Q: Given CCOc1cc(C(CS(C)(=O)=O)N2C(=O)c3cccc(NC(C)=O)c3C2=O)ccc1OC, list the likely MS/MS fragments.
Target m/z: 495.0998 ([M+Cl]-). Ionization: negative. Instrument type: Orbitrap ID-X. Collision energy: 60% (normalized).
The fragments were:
m/z (Th) | 63.9618 | 78.9851 | 161.0345 | 203.0449
norm. int. | 72 | 100 | 80 | 50
assignment | O2S- | - | - | -
